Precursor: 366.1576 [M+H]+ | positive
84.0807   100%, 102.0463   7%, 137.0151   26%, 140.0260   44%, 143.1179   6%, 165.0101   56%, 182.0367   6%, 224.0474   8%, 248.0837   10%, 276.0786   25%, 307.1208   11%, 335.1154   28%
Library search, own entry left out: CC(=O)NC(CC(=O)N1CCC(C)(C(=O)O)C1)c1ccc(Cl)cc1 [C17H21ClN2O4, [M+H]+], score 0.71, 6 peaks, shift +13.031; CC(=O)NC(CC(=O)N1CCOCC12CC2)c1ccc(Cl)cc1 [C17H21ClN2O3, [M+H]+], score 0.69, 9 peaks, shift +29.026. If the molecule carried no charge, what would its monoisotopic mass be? 365.1506. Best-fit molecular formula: C18H24ClN3O3. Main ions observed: 335.1154 C17H20ClN2O3+; 307.1208 C16H20ClN2O2+; 276.0786 C15H15ClNO2+; 248.0837 C14H15ClNO+; 165.0101 C9H6ClO+; 140.0260 C7H7ClN+; 137.0151 C8H6Cl+; 84.0807 C5H10N+. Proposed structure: CNC(=O)C1(NC(=O)CC(NC(C)=O)c2ccc(Cl)cc2)CCCC1. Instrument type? Orbitrap ID-X, MSn scans merged into one pseudo-MS2. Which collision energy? NCE 15/20/40/60 merged.
